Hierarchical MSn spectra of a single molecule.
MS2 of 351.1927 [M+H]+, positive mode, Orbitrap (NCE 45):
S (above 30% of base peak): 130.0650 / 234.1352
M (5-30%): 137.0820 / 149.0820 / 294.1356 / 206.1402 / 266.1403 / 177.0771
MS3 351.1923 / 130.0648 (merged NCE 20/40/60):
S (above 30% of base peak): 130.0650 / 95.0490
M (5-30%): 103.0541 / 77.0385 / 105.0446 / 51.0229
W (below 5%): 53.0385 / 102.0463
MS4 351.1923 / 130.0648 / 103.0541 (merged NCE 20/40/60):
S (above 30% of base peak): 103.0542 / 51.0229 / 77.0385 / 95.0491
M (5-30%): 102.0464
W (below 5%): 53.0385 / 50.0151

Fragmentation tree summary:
C19H23N6O+, minus C10H15N5O gives C9H8N+, minus CHN gives C8H7+
1. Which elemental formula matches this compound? C19H22N6O
2. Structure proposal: CN1CCN(c2cc(NC(=O)Cn3ccc4ccccc43)ncn2)CC1
